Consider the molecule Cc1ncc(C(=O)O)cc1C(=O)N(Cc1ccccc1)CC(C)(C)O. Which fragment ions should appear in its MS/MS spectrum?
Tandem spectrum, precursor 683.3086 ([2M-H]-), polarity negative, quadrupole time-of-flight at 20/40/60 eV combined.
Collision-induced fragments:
high: 341.1522 [C19H21N2O4-]
mid: 225.1040 [C14H13N2O-]	239.1198 [C15H15N2O-]
low: 92.0517 [C6H6N-]	146.0607 [C9H8NO-]	148.0637	224.0973	237.1032 [C15H13N2O-]
